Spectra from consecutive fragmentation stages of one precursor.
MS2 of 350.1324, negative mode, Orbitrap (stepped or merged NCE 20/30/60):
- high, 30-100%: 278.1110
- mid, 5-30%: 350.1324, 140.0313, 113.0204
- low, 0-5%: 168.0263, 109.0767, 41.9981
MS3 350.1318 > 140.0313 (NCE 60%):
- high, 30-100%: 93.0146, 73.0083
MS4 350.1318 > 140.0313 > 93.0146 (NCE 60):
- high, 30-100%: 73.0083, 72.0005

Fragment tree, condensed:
C17H18F2N3O3- -(C10H14N2O3)-> C7H4F2N- -(CH2FN)-> C6H2F-
adduct	[M-H]-
formula	C17H19F2N3O3
name	3-{N-[(3,4-difluorophenyl)methyl]-1-(1,3,5-trimethyl-1H-pyrazol-4-yl)formamido}propanoic acid
smiles	Cc1nn(C)c(C)c1C(=O)N(CCC(=O)O)Cc1ccc(F)c(F)c1
